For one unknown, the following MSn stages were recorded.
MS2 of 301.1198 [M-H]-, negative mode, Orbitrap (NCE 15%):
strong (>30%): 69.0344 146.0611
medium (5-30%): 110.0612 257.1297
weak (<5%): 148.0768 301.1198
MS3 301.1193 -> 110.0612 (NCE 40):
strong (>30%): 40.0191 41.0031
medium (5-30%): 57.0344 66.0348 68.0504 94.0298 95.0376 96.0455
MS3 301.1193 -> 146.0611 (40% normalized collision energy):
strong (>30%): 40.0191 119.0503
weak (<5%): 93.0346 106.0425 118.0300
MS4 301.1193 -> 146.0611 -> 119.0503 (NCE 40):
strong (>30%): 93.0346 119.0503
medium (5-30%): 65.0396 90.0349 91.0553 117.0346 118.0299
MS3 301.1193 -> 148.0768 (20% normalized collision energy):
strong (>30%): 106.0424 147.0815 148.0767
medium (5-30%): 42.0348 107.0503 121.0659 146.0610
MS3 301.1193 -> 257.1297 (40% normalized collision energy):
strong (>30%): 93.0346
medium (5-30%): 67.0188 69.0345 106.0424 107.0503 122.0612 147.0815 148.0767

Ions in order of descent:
C16H17N2O4- -(C10H9NO3)-> C6H8NO-
C16H17N2O4- -(C7H9NO3)-> C9H8NO- -(CHN)-> C8H7O-
C16H17N2O4- -(C7H7NO3)-> C9H10NO-
C16H17N2O4- -(CO2)-> C15H17N2O2-
Formula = C16H18N2O4
Smiles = Cc1noc(C)c1CN1CCOc2ccccc2C1C(=O)O
